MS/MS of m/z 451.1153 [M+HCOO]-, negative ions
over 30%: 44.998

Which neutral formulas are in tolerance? C14H20ClFN6O5 (+0.8 ppm), C20H20F2N2O3S (+2.0 ppm), C31H15F (+3.2 ppm); 100 CHNOPSFCl formulas within 5 ppm. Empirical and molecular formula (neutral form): C20H20F2N2O3S. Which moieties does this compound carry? sulfone, secondary amine, benzene ring, aryl fluoride. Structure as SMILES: c1cc(F)c(C(NCc2c(C)noc2C)c2cccc(S(C)(=O)=O)c2)cc1F. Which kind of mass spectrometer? Orbitrap ID-X. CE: 20% (normalized).
